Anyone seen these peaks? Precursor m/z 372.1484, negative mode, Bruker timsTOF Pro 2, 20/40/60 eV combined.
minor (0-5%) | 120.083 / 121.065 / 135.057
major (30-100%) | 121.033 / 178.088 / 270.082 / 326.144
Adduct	[M+HCOO]-
Neutral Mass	327.1504
Formula	C16H25NO4S
Smiles	Cc1cccc(C)c1OCC(=O)NCCS(=O)(=O)C(C)(C)C
Name	2-(2,6-dimethylphenoxy)-N-[2-(2-methylpropane-2-sulfonyl)ethyl]acetamide
